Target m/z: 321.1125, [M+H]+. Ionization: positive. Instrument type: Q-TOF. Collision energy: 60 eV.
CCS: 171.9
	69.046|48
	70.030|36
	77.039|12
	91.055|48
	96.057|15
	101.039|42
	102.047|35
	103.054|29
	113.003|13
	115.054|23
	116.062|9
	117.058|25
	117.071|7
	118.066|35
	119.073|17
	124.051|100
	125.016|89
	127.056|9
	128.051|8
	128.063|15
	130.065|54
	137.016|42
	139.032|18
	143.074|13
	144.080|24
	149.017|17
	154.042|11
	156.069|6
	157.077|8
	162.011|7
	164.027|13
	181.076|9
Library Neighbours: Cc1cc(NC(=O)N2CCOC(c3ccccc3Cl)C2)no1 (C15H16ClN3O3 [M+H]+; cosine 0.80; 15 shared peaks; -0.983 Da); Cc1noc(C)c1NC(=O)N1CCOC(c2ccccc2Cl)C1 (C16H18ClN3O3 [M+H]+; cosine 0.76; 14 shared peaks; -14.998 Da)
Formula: C15H17ClN4O2
Fragments: 137.016 C8H6Cl+, 130.065 C9H8N+, 125.016 C7H6Cl+, 124.051 C5H6N3O+, 118.066 C8H8N+, 101.039 C8H5+, 91.055 C7H7+, 70.030 C3H4NO+
Smiles: Cn1ncc(N)c1C(=O)N1CCOC(c2ccccc2Cl)C1
